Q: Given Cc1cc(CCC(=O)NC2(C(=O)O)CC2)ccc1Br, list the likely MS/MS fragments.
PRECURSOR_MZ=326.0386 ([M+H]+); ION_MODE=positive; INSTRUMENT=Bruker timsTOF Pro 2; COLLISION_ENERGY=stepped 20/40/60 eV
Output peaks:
++, 5-30%:
280.033, 115.053, 78.046, 77.040, 310.025, 91.055, 308.029
+++, 30-100%:
102.055, 182.981, 118.078, 196.997, 117.071, 104.062, 103.055
CCS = 162.1
